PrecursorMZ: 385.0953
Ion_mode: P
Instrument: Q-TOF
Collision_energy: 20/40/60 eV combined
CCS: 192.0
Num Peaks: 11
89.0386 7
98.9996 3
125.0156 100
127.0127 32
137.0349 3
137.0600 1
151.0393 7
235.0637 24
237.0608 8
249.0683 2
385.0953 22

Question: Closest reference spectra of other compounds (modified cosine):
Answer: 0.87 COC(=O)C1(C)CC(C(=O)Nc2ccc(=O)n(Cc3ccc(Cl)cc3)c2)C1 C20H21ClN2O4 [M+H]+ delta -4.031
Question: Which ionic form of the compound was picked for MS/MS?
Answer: [M+H]+
Question: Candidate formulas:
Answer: C13H22ClF4O4P (0.0 ppm), C20H17ClN2O4 (+0.9 ppm), C18H19ClF2N2OS (+1.4 ppm), C13H14ClF5N6 (-2.2 ppm), C21H20O3S2 (+6.9 ppm); 187 CHNOPSFCl formulas within 10 ppm
Question: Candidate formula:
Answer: C20H17ClN2O4
Question: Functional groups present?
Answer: amide; phenol; methoxy; benzene ring; pyridine; aryl chloride
Question: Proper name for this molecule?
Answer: N-{1-[(2-chlorophenyl)methyl]-6-oxo-1,6-dihydropyridin-3-yl}-2-hydroxy-4-methoxybenzamide
Question: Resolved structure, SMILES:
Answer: c1ccc(Cn2cc(NC(=O)c3ccc(OC)cc3O)ccc2=O)c(Cl)c1
